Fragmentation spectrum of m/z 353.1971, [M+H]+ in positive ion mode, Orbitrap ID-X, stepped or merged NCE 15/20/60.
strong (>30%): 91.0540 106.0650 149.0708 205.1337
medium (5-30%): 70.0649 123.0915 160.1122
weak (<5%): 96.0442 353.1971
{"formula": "C20H24N4O2", "smiles": "CC(NC(=O)NC1CCCN(Cc2ccccc2)C1=O)c1ccccn1"}
